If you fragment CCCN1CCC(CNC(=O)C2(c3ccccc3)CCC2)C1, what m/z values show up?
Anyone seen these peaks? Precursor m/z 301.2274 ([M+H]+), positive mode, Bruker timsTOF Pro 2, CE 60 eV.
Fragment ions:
≤ 5 %: [82.066 / 84.081 / 126.128 / 128.063]
5–30 %: [77.039 / 115.055 / 116.062 / 129.071 / 131.087]
> 30 %: [91.055 / 103.055]
